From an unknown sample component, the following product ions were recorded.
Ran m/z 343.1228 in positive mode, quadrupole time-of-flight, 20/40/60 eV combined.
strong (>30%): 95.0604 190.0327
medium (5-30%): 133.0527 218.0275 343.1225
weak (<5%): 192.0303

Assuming [M+H]+, what neutral mass results? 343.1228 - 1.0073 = 342.1155 Da.
Accurate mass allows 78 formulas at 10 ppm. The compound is C17H18N4O2S (+1.4 ppm, 11 rings plus double bonds).
Top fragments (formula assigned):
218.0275 C11H8NO2S+, loss of C6H11N3
190.0327 C10H8NOS+, loss of C7H11N3O
95.0604 C5H7N2+, loss of C12H12N2O2S
Substructure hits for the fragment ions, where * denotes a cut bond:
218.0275 *C(=O)c1cnc(-c2ccc(OC)cc2)s1
190.0327 *c1cnc(-c2ccc(OC)cc2)s1
95.0604 *Cc1nccn1C
Taken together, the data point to 2-(4-methoxyphenyl)-N-methyl-N-[(1-methyl-1H-imidazol-2-yl)methyl]-1,3-thiazole-5-carboxamide (C17H18N4O2S; COc1ccc(-c2ncc(C(=O)N(C)Cc3nccn3C)s2)cc1).
